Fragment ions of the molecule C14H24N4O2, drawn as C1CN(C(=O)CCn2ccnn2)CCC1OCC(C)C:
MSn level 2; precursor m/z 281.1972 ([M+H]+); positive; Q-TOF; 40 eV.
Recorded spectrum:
high	84.081 128.071 212.165
mid	82.065 84.044 100.040 110.097 124.052 126.092 128.108 138.092
low	224.189
Collision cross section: 175.2
